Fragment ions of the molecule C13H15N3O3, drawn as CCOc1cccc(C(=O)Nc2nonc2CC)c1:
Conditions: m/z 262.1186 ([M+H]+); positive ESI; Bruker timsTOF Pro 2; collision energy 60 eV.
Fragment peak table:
Big peaks (over 30%)	121.066 [C8H9O+] / 93.034 [C6H5O+] / 91.055 [C7H7+] / 77.040 [C6H5+]
Mid-size peaks (5 to 30%)	149.059 [C9H9O2+] / 121.029 [C7H5O2+] / 120.046 [C7H6NO+] / 92.026 [C4H2N3+]
Small peaks (up to 5%)	162.055 [C9H8NO2+] / 160.064 / 93.071 [C7H9+]
Ion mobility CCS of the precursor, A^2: 160.2
